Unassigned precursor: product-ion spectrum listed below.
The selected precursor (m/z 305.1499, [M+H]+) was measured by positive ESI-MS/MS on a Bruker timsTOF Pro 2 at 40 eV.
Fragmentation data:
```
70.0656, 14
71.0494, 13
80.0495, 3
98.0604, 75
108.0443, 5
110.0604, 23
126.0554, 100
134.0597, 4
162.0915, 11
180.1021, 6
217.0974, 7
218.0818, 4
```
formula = C16H20N2O4
smiles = C1(C(=O)Nc2ccccc2OC2CCOC2)CCNC(=O)C1
